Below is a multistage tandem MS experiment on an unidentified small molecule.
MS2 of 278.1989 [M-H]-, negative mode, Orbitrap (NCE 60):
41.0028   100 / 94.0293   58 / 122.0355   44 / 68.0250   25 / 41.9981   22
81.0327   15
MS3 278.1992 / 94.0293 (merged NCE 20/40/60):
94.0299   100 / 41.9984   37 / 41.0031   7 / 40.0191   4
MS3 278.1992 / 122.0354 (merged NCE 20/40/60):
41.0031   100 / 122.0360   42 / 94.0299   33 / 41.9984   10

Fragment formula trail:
C14H24N5O-, minus C9H20N4 gives C5H4NO-
C14H24N5O-, minus C9H20N2 gives C5H4N3O-
Anyone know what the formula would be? C14H25N5O. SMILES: CC(C)CC1CN(C)CCN1C(=O)CCc1cn[nH]n1.
